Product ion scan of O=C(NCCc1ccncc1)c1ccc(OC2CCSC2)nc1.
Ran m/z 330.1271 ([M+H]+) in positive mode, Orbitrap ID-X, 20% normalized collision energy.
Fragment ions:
87.0262;174(C4H7S+) 106.0650;999(C7H8N+) 192.0843;160 330.1273;162(C17H20N3O2S+)
